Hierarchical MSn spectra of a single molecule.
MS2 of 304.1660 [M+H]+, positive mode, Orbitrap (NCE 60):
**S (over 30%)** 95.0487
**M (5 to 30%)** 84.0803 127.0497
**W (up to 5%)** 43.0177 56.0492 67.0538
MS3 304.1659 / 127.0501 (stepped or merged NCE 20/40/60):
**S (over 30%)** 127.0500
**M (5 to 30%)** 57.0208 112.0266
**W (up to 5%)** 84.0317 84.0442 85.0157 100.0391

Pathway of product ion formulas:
C16H22N3O3+, minus C11H15NO gives C5H7N2O2+
Question: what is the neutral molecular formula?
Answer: C16H21N3O3
Question: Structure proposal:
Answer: COc1cnc(OC2CCN(Cc3ccc(C)o3)CC2)nc1
Question: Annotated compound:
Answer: 5-methoxy-2-({1-[(5-methylfuran-2-yl)methyl]piperidin-4-yl}oxy)pyrimidine
